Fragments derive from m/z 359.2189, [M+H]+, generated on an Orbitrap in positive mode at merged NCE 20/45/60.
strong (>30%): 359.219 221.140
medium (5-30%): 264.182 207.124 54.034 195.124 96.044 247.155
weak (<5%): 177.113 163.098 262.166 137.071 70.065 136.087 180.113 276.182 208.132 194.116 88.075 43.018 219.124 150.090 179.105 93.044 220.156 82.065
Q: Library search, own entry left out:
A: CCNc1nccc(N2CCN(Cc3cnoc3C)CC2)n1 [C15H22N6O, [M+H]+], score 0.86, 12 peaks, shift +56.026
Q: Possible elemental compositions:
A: C18H26N6O2 (-0.3 ppm), C18H34N2OS2 (+1.0 ppm), C10H30N8O4S (+1.5 ppm), C13H27ClN10 (+2.1 ppm), C12H32Cl2N8 (-3.0 ppm); 18 CHNOPSFCl formulas within 5 ppm
Q: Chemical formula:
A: C18H26N6O2
Q: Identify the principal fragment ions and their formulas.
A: 264.182 C13H22N5O+, 221.140 C11H17N4O+, 207.124 C10H15N4O+, 195.124 C9H15N4O+, 54.034 C3H4N+
Q: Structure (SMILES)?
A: Cc1nc(N2CCOCC2)cc(N2CCN(Cc3cnoc3C)CC2)n1
